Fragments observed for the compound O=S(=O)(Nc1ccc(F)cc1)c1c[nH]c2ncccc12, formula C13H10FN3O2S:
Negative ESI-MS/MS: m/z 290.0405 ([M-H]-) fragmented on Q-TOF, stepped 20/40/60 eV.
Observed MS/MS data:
115.0300 (14), 116.0379 (34), 117.0456 (100), 132.0331 (11), 180.0001 (21), 226.0790 (7), 290.0415 (48)
CCS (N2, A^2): 156.5
